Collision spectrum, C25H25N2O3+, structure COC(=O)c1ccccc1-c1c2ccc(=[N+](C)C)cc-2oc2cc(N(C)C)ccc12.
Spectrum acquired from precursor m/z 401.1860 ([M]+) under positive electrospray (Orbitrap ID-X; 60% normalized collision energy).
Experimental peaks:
```
401.187; 48
386.163; 3
385.156; 100
358.144; 3
357.136; 12
341.165; 3
298.123; 4
```
